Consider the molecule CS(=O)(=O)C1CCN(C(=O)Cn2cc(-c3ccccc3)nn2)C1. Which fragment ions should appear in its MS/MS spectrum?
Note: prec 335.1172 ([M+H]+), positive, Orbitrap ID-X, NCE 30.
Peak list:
TALL: m/z 68.0492 [C4H6N+] / 69.0570 [C4H7N+] / 70.0648 [C4H8N+] / 82.0648 [C5H8N+] / 111.0675 / 112.0754 [C6H10NO+] / 128.0702 / 130.0648 / 150.0580 [C5H12NO2S+] / 162.0581 [C6H12NO2S+] / 190.0530 [C7H12NO3S+]
MEDIUM: m/z 103.0539 / 126.0546 / 148.0424 [C5H10NO2S+] / 191.0609 / 200.1306
